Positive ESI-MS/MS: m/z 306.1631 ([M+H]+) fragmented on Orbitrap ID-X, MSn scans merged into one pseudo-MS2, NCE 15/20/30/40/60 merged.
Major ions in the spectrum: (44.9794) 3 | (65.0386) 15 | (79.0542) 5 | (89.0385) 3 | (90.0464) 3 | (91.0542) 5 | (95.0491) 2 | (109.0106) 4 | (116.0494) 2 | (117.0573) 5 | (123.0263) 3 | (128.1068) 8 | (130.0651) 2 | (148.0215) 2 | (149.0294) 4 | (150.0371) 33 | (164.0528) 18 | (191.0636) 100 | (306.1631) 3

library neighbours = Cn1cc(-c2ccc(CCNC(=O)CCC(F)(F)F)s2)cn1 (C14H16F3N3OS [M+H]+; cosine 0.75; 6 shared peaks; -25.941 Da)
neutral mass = 305.1562
candidate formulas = C15H25ClFNO2 (+0.1 ppm), C14H25FNO3P (+0.7 ppm), C16H23N3OS (-1.2 ppm), C13H21F2N3O3 (+2.4 ppm); 10 CHNOPSFCl formulas within 5 ppm
formula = C16H23N3OS
smiles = Cc1nc(C)c2c(C)c(CNCC3CCCCO3)sc2n1
